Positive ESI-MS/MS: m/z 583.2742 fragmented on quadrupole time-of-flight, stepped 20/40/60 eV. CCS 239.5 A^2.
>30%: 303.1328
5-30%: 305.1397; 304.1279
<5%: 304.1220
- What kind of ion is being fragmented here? [2M+Na]+
- What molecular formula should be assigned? C15H16N6
- Main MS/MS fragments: 303.1328 C15H16N6Na+
